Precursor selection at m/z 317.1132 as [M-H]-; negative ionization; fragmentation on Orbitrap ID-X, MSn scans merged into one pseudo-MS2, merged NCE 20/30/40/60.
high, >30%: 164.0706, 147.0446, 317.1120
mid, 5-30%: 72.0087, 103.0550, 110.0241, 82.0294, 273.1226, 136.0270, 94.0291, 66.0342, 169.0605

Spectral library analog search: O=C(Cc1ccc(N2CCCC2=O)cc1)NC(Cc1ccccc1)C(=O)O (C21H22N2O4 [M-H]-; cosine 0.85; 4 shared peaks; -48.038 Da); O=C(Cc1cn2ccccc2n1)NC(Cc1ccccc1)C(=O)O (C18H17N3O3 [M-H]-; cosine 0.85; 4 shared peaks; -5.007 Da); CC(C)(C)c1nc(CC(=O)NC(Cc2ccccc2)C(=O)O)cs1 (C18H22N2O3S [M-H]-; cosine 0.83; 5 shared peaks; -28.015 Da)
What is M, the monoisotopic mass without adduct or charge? 318.1216
Formula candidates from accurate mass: C16H21ClF2O2 (+2.1 ppm), C16H18N2O5 (-3.4 ppm), C8H20ClFN6O4 (-4.3 ppm), C20H18N2S (+4.4 ppm), C12H14N8O3 (+5.0 ppm); 28 CHNOPSFCl formulas within 5 ppm
Which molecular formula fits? C16H18N2O5
Moieties: carboxylic acid, amide, methoxy, benzene ring
Can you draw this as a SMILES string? COc1cc(CCC(=O)NC(Cc2ccccc2)C(=O)O)on1
